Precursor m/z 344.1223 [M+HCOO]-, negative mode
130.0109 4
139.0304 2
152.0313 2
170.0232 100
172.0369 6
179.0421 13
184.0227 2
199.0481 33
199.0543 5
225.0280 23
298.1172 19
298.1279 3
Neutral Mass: 299.1245
Candidate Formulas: C14H16F3N3O (-1.5 ppm), C12H21F3NO2P (-7.0 ppm), C8H21N5O5S (-7.5 ppm); 32 CHNOPSFCl formulas within 10 ppm
Formula: C14H16F3N3O
Groups: amide; aniline nitrogen; nitrile; benzene ring; trifluoromethyl
Smiles: CC(C)(C)NC(=O)CNc1ccc(C#N)c(C(F)(F)F)c1
Instrument: Bruker timsTOF Pro 2
Collision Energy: 40 eV
Ccs: 173.9
